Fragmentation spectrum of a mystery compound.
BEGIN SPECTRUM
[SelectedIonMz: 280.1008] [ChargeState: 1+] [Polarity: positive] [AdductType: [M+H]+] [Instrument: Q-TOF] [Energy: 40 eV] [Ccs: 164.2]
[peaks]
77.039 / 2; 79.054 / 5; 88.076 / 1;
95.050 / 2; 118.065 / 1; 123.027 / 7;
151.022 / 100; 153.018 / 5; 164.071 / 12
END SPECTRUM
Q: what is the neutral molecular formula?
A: C14H17NO3S
Q: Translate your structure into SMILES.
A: O=C(NC1CCCC1C(=O)O)c1cc2c(s1)CCC2
Q: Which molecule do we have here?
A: rac-(1R,2S)-2-{4H,5H,6H-cyclopenta[b]thiophene-2-amido}cyclopentane-1-carboxylic acid
